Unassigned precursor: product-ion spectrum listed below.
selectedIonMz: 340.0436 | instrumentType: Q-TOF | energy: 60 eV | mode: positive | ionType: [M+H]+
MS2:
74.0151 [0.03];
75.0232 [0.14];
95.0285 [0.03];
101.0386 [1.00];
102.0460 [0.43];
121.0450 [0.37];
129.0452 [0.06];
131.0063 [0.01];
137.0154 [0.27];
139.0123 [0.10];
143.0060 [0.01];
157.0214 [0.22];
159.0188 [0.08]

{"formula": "C13H11ClFN5OS", "groups": "thioether, benzene ring, aryl fluoride, aryl chloride", "smiles": "Fc1cccc(Cl)c1CCSc1nnc(Cn2cncn2)o1", "name": "2-{[2-(2-chloro-6-fluorophenyl)ethyl]sulfanyl}-5-[(1H-1,2,4-triazol-1-yl)methyl]-1,3,4-oxadiazole"}
